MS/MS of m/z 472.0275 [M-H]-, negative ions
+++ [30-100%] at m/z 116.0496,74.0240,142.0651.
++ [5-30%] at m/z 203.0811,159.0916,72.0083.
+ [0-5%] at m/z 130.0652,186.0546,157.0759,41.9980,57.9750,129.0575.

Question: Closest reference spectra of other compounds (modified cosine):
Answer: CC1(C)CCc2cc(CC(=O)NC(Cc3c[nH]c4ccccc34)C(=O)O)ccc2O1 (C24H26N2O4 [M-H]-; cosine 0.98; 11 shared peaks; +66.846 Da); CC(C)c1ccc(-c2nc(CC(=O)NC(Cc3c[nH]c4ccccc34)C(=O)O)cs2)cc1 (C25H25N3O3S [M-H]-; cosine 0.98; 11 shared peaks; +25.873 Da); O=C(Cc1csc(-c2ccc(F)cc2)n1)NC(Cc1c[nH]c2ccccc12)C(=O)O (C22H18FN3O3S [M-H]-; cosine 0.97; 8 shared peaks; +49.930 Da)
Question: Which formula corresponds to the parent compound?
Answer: C22H17Cl2N3O3S
Question: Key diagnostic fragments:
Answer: 74.0240 = glycinate
Question: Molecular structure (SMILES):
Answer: O=C(Cc1csc(-c2c(Cl)cccc2Cl)n1)NC(Cc1c[nH]c2ccccc12)C(=O)O
Question: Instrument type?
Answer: Orbitrap ID-X
Question: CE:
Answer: NCE 60%
